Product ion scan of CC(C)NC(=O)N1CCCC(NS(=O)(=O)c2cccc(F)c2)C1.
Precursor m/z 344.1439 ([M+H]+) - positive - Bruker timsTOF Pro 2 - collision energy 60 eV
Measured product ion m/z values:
84.082 100%, 95.030 72%, 75.024 7%, 74.016 4%, 82.066 4%, 158.990 2%
